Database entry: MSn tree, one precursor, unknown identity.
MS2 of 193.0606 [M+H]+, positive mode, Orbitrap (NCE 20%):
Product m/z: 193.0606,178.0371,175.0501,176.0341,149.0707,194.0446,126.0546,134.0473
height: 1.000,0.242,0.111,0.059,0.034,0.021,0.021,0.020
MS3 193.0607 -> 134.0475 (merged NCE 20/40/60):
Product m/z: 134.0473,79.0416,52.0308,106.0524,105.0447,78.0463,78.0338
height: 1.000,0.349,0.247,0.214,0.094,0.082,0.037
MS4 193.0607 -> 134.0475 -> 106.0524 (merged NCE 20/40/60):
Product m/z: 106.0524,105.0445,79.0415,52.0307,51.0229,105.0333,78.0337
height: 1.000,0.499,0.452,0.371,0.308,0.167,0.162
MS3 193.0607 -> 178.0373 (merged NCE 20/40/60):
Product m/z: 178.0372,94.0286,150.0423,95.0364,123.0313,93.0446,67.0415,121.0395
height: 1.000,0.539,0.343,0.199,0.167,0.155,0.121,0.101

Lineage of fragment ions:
C9H9N2O3+ -(C2H3O2)-> C7H6N2O+ -(CO)-> C6H6N2+
C9H9N2O3+ -(CH3)-> C8H6N2O3+
formula	C9H8N2O3
smiles	COc1cccc2c(C(=O)O)cnn12
